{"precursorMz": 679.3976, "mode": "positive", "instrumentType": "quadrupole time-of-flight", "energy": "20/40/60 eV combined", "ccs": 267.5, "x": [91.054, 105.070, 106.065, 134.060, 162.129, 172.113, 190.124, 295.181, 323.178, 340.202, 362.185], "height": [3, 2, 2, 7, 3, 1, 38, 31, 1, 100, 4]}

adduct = [2M+H]+
neutral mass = 339.1947
formula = C20H25N3O2
diagnostic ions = 91.054 = benzyl/tropylium
groups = amide; secondary amine; benzene ring
smiles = CCC(C)NC(=O)c1ccc(CNC(C(N)=O)c2ccccc2)cc1
